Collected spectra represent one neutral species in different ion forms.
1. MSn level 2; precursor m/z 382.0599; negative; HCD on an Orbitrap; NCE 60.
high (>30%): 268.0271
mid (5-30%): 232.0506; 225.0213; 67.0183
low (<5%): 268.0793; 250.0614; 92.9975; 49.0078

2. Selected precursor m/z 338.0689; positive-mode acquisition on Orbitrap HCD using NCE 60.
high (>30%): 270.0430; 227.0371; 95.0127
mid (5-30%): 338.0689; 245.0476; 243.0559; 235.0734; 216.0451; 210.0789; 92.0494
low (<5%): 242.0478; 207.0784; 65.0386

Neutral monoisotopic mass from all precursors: 337.0617 from 382.0599 as [M+HCOO]-; 337.0616 from 338.0689 as [M+H]+.
1. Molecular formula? C18H12ClN3O2
2. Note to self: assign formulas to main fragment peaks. from the [M+H]+ precursor, 270.0430 C14H9ClN3O+; 227.0371 C13H8ClN2+; 207.0784 C13H9N3+; 95.0127 C5H3O2+; 92.0494 C6H6N+
3. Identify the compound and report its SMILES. O=C(Nc1ccc(Cl)c(-c2nc3ccccc3[nH]2)c1)c1ccco1
